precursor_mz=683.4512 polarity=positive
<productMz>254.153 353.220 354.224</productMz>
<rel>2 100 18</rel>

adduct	[2M+Na]+
neutral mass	330.2307
formula	C20H30N2O2
fragments	353.220 C20H30N2NaO2+
groups	amide; lactam; benzene ring
smiles	CC(CC(=O)N(CC(C)(C)C)c1ccccc1)N1CCCCC1=O
name	N-(2,2-dimethylpropyl)-3-(2-oxopiperidin-1-yl)-N-phenylbutanamide
instrument	Bruker timsTOF Pro 2
collision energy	60 eV
ccs	267.9
